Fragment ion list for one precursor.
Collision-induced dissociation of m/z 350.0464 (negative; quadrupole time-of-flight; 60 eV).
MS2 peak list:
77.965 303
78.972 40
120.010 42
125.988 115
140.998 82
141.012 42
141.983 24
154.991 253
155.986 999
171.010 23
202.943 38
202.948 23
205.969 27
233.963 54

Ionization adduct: [M-H]-
Formula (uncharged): C13H18ClNO6S
Which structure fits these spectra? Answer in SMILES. COc1cc(OC)c(S(=O)(=O)NC(C(=O)O)C(C)C)cc1Cl
